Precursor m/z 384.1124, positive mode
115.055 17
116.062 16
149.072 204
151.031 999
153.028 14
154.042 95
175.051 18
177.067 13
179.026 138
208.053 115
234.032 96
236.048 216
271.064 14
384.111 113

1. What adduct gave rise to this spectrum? [M+H]+
2. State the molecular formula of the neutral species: C20H18ClN3O3
3. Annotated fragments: 179.026 C10H8ClO+; 151.031 C9H8Cl+; 149.072 C8H9N2O+
4. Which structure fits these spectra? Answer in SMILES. COc1ccccc1-c1noc(C2CC(=O)N(C)C2c2cccc(Cl)c2)n1
5. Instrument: Bruker timsTOF Pro 2
6. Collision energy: 20 eV
7. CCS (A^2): 190.2
